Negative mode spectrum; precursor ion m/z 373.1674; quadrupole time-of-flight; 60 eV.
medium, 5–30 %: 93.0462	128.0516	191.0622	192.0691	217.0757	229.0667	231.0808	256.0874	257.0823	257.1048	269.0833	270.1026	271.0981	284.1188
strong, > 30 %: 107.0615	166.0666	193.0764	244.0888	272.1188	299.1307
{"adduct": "[M-H]-", "formula": "C22H22N4O2", "smiles": "c12c(C=C3CN(CC)Cc4c3nc3ccccc3c4C(=O)O)cnn1CCC2"}
